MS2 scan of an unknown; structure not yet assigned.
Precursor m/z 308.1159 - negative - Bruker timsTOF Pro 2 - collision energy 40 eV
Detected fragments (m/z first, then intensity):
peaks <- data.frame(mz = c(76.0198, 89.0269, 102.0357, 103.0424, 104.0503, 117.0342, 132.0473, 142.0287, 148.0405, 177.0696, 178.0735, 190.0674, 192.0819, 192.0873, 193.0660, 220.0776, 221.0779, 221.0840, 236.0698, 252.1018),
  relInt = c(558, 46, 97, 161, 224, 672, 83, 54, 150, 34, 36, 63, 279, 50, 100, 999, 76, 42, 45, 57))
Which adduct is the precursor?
[M-H]-
What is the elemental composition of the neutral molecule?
C16H15N5O2
Annotation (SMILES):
COC(C(=O)Nc1ccc(-c2nnn[nH]2)cc1)c1ccccc1
